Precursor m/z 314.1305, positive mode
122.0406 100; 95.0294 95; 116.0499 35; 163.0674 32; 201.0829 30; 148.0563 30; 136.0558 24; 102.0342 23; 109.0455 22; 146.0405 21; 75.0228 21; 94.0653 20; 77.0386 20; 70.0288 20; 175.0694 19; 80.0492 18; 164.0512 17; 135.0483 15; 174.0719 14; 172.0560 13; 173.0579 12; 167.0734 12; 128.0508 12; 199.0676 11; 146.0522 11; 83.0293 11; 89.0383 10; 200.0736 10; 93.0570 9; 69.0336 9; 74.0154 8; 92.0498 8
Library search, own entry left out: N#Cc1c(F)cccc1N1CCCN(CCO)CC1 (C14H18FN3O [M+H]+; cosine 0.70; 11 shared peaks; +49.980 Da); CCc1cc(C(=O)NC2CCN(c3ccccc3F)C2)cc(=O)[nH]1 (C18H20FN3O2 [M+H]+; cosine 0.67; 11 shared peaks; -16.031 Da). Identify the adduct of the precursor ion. [M+H]+. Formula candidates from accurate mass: C10H16FN9S (-0.4 ppm), C17H16FN3O2 (+1.8 ppm), C16H21ClFNO2 (-4.0 ppm), C13H25Cl2NO3 (+6.6 ppm), C15H15F4N3 (+9.6 ppm); 35 CHNOPSFCl formulas within 10 ppm. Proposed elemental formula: C17H16FN3O2. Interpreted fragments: 201.0829 C12H10FN2+; 163.0674 C9H8FN2+; 146.0405 C9H5FN+; 116.0499 C8H6N+; 109.0455 C7H6F+; 102.0342 C7H4N+; 95.0294 C6H4F+; 75.0228 C6H3+. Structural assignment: C#CCNC(=O)C1CCOC1c1cnn(-c2ccccc2F)c1. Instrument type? Bruker timsTOF Pro 2. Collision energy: 60 eV. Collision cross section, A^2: 175.7.
